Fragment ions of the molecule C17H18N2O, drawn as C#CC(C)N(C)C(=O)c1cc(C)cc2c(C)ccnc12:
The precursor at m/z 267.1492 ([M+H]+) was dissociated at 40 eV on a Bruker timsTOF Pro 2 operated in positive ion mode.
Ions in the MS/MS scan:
(116.0515, 26)
(127.0549, 38)
(128.0611, 113)
(129.0704, 215)
(141.0578, 62)
(154.0658, 91)
(155.0724, 57)
(156.0814, 999)
(184.0762, 940)
CCS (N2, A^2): 164.6
